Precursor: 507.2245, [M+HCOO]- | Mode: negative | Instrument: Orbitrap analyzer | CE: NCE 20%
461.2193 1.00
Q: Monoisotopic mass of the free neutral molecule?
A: 462.2267
Q: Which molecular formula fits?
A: C26H30N4O4
Q: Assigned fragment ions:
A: 461.2193 C26H29N4O4-
Q: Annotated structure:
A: Cc1cc(C)cc(C(=O)N2CCCC(C(=O)NCc3cccc(C4(C)NC(=O)NC4=O)c3)C2)c1
